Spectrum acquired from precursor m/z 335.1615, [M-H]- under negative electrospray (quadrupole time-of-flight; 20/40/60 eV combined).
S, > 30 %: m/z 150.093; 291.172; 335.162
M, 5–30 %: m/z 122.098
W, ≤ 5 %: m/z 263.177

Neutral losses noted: CO2 (carbon dioxide) to 291.172. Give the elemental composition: C17H24N2O5. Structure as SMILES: CC(C)Cc1cc(C(=O)NC(C(=O)O)C2CCCOC2)cc(O)n1.
